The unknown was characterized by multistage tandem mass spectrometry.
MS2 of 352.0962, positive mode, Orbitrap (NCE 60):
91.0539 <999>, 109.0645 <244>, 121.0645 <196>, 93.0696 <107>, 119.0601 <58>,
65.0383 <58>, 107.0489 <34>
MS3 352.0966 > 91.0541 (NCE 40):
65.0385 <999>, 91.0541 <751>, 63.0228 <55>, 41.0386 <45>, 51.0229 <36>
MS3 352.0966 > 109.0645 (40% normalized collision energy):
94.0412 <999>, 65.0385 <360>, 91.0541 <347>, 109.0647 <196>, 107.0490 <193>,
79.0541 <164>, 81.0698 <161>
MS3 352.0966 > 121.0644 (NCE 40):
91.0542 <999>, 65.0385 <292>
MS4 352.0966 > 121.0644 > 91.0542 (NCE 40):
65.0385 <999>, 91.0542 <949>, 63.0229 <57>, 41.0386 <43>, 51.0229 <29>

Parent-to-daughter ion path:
C15H18N3O5S+ -(C8H11N3O5S)-> C7H7+
C15H18N3O5S+ -(C8H9N3O4S)-> C7H9O+
C15H18N3O5S+ -(C7H9N3O4S)-> C8H9O+ -(CH2O)-> C7H7+
Which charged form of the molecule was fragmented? [M+H]+. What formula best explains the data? C15H17N3O5S. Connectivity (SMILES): COc1ccccc1CN(C1CC1)S(=O)(=O)c1[nH]ncc1C(=O)O.
